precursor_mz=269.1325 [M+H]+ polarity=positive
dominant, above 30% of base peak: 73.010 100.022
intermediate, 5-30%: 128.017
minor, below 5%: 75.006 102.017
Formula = C13H20N2O2S
Fragments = 128.017 C5H6NOS+, 100.022 C4H6NS+
Groups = amide; thiazole
Smiles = Cc1csc(=O)n1CC(=O)NC1CCCCCC1
Instrument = Bruker timsTOF Pro 2
Collision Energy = 60 eV
Ccs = 164.1
